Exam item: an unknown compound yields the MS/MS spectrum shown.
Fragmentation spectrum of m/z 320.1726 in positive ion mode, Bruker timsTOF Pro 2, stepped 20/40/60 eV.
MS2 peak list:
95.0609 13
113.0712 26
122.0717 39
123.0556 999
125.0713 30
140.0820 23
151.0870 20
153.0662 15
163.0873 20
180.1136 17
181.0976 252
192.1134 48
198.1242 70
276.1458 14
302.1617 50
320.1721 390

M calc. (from [M+H]+): 320.1726 - 1.0073 = 319.1653 Da
For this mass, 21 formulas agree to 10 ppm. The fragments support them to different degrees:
C12H22FN5O4 -0.8 ppm, 97%
C13H26N3O4P -2.4 ppm, 96%
C15H21N5O3 +2.8 ppm, 100%
C9H22N9O2P +6.0 ppm, 100%
C10H19F2N9O -8.6 ppm, 99%
Coverage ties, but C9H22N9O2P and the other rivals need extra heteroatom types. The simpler C15H21N5O3 is right (+2.8 ppm; RDBE 8).
Peak-by-peak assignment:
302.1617 C15H20N5O2+, loss of water (H2O)
198.1242 C9H16N3O2+, loss of C6H6N2O
192.1134 C10H14N3O+, loss of C5H8N2O2
181.0976 C9H13N2O2+, loss of C6H9N3O
125.0713 C6H9N2O+, loss of C9H13N3O2
123.0556 C6H7N2O+, loss of C9H15N3O2
122.0717 C6H8N3+, loss of C9H14N2O3
Pieces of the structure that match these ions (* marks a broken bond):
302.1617 *CC(NC(=O)c1n[nH]c(C)c1C)C(C*)Oc1cnn(CC)c1
198.1242 *NC1COCC1Oc1cnn(CC)c1
181.0976 *C1COCC1Oc1cnn(CC)c1
125.0713 *C(=O)c1n[nH]c(C)c1C
Formula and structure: C15H21N5O3; CCn1cc(OC2COCC2NC(=O)c2n[nH]c(C)c2C)cn1
